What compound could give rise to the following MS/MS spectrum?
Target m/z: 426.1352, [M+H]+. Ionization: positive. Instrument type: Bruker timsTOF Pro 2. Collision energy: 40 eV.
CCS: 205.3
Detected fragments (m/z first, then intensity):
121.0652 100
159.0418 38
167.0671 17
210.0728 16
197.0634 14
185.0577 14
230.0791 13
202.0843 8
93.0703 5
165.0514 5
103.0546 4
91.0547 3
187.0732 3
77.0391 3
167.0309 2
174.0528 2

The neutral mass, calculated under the [M+H]+ assumption, is 426.1352 - 1.0073 = 425.1279 Da.
Candidate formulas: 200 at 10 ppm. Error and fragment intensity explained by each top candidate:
C19H17ClFN9 -0.1 ppm, 100%
C21H20ClF4N3 -0.6 ppm, 100%
C21H22F3NO3S +1.6 ppm, 100%
No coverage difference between C21H22F3NO3S and C19H17ClFN9 was observed; formula = C21H22F3NO3S (+1.6 ppm, RDBE 10).
With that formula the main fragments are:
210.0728 C11H10F2NO+, loss of C10H13FO2S
197.0634 C10H13O2S+, loss of C11H10F3NO
185.0577 C10H8F3+, loss of C11H15NO3S
167.0671 C10H9F2+, loss of C11H14FNO3S
159.0418 C8H6F3+, loss of C13H17NO3S
Final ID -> CCS(=O)(=O)c1ccc(C(C)NC(=O)C2(c3ccc(C(F)(F)F)cc3)CC2)cc1 | C21H22F3NO3S
FYI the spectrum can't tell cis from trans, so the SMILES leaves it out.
